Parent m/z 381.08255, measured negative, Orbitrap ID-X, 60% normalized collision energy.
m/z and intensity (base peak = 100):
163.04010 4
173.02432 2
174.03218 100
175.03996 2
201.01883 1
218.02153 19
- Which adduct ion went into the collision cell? [M-H]-
- Formula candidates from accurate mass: C17H18O10 (-0.4 ppm), C17H9F3N8 (-1.0 ppm), C16H19ClF4N2S (+1.2 ppm), C19H12F6N2 (-1.7 ppm); 85 CHNOPSFCl formulas within 5 ppm
- Proposed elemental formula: C17H18O10
- Note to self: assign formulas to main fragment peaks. 218.02153 C11H6O5-; 174.03218 C10H6O3-
- Assigned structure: O=C(O)c1cc(O)c2cccc(O)c2c1OC1OC(CO)C(O)C(O)C1O
